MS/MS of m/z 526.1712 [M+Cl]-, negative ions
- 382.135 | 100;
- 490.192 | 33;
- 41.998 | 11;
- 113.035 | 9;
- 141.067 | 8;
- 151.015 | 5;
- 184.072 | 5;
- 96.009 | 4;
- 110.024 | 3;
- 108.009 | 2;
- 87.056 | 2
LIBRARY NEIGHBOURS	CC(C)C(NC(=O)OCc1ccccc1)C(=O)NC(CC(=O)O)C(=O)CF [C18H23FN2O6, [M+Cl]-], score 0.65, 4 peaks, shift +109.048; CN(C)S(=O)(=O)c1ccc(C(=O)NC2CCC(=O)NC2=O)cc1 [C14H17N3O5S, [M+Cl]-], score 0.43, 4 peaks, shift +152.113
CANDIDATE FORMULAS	C22H29N5O8 (+0.4 ppm), C24H26FN9S (+0.4 ppm), C31H29N3OS (-2.7 ppm), C20H34N3O9P (-3.0 ppm); 125 CHNOPSFCl formulas within 5 ppm
FORMULA	C22H29N5O8
FRAGMENTS	490.192 C22H28N5O8-; 382.135 C15H20N5O7-; 184.072 C7H10N3O3-; 151.015 C6H3N2O3-; 141.067 C6H9N2O2-; 113.035 C4H5N2O2-; 96.009 C4H2NO2-; 41.998 CNO-
SMILES	CCOC(=O)C=CC(=O)N(CC(N)=O)NC(=O)C(C)NC(=O)C(C)NC(=O)OCc1ccccc1
INSTRUMENT	Orbitrap ID-X, MSn scans merged into one pseudo-MS2
COLLISION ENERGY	NCE 15/20/40/60 merged
